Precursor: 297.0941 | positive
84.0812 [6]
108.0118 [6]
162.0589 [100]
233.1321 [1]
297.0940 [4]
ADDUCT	[M+H]+
FORMULA	C10H20N2O4S2
FRAGMENTS	162.0589 C6H12NO2S+, 108.0118 C2H6NO2S+, 84.0812 C5H10N+
DIAGNOSTIC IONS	84.0812 = tetrahydropyridinium (piperidine type)
SMILES	CC1(S(=O)(=O)NC2CCCN(S(C)(=O)=O)C2)CC1
NAME	N-(1-methanesulfonylpiperidin-3-yl)-1-methylcyclopropane-1-sulfonamide
INSTRUMENT	Bruker timsTOF Pro 2
COLLISION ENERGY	20 eV
CCS	159.7
